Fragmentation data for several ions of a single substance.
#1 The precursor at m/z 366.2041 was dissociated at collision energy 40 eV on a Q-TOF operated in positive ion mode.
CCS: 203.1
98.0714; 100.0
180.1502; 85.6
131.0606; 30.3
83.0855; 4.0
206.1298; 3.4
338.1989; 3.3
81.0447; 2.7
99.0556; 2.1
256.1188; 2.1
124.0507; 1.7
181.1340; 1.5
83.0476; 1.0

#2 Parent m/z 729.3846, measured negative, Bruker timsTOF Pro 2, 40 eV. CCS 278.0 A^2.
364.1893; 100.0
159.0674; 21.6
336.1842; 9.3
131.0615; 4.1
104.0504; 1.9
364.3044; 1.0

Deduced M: 365.1968 from 366.2041 as [M+H]+; 365.1959 from 729.3846 as [2M-H]-.
What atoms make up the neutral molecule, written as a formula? C19H23N7O
Annotate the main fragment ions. from the [M+H]+ precursor, 206.1298 C11H16N3O+, 180.1502 C10H18N3+, 131.0606 C8H7N2+, 98.0714 C4H8N3+, 83.0855 C6H11+
What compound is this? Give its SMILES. Cn1nc(C2CCCCC2)cc1NC(=O)Cc1ccc(-n2cnnn2)cc1
